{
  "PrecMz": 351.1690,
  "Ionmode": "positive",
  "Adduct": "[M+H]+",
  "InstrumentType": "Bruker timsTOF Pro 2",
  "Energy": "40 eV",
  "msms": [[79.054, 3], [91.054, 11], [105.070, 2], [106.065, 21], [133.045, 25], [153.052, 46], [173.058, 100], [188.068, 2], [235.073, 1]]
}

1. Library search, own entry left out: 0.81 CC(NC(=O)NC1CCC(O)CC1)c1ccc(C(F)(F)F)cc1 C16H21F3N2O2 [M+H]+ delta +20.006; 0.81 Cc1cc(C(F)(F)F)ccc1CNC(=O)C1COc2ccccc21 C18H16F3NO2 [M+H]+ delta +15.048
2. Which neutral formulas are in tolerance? C19H21F3N2O (+3.2 ppm), C13H23F5N2O3 (-3.3 ppm), C20H27ClO3 (-9.0 ppm); 53 CHNOPSFCl formulas within 10 ppm
3. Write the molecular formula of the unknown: C19H21F3N2O
4. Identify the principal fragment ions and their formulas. 173.058 C9H8F3+; 153.052 C9H7F2+; 133.045 C9H6F+; 106.065 C7H8N+; 91.054 C7H7+; 79.054 C6H7+
5. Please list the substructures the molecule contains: amide; primary amine; benzene ring; trifluoromethyl
6. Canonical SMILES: CC(NC(=O)C(C)C(N)c1ccccc1)c1cccc(C(F)(F)F)c1
